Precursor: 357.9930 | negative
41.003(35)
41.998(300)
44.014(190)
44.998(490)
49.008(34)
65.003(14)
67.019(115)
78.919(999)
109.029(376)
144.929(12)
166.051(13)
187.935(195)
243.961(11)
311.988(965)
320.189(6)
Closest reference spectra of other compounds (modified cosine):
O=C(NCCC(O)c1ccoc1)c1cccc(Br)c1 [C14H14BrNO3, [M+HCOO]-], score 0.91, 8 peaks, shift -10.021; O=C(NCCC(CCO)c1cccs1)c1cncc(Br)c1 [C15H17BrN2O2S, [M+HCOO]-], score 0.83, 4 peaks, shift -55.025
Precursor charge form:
[M+HCOO]-
Which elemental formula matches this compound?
C12H12BrNO4
What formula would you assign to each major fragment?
311.988 C12H11BrNO4-; 109.029 C6H5O2-; 78.919 Br-
Losses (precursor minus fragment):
CH2O2 (formic acid from the adduct) to 311.988
What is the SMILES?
O=C(NCCC(O)c1ccco1)c1ccc(Br)o1
Instrument:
Orbitrap ID-X, MSn scans merged into one pseudo-MS2
CE:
NCE 15/20/40/60 merged
